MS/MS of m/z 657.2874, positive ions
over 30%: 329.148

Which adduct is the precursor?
[2M+H]+
MolecularFormula:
C16H19F3N2O2
Which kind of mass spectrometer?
Bruker timsTOF Pro 2
Energy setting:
20 eV
CCS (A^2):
239.9
